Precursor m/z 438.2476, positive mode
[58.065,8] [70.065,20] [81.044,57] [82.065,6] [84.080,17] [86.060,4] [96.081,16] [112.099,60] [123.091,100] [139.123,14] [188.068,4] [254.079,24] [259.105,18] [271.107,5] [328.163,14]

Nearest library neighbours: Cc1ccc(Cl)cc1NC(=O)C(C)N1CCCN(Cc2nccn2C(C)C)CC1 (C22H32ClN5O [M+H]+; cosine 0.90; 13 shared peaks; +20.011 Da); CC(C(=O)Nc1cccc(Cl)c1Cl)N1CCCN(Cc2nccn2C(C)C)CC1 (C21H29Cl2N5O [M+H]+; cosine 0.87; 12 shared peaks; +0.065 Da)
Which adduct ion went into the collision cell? [M+H]+
Top-ranked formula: C22H30F3N5O
For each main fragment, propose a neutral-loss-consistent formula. 123.091 C7H11N2+, 112.099 C6H12N2+, 81.044 C4H5N2+
Structural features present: amide; tertiary amine; benzene ring; imidazole; trifluoromethyl
Predicted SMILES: CC(C(=O)Nc1ccccc1C(F)(F)F)N1CCCN(Cc2nccn2C(C)C)CC1
Instrument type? Orbitrap ID-X
Which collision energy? NCE 45%
